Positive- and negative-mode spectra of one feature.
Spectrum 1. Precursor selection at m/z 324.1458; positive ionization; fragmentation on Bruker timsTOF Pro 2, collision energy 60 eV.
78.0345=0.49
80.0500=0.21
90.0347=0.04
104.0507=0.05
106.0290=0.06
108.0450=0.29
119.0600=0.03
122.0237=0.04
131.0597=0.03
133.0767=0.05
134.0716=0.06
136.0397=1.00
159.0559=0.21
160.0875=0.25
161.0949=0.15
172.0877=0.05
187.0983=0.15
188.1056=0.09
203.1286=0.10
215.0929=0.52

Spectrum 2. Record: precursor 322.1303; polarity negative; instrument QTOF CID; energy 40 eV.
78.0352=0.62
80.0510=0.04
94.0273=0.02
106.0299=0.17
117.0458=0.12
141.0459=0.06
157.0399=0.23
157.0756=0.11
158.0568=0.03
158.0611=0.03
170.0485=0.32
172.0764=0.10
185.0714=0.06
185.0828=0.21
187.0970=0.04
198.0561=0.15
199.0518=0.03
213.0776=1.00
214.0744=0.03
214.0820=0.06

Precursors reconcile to 323.1385 from 324.1458 as [M+H]+, 323.1376 from 322.1303 as [M-H]-.
State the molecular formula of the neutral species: C17H17N5O2. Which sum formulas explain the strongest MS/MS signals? from the [M-H]- precursor, 213.0776 C11H9N4O-; 198.0561 C12H8NO2-; 185.0828 C10H9N4-; 106.0299 C6H4NO-; 78.0352 C5H4N-. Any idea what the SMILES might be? n1cccc(C(=O)Nc2cccc(-c3nnc(C)n3C)c2)c1OC.
